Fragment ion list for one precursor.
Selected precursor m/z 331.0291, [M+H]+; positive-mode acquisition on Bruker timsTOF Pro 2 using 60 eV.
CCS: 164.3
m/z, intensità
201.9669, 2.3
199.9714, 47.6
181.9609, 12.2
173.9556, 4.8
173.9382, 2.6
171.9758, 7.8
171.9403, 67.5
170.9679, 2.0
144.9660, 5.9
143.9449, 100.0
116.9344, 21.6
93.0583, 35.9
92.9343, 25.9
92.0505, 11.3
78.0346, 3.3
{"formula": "C12H15BrN2O4", "smiles": "CCn1cc(Br)cc1C(=O)N1CCOCC1C(=O)O"}
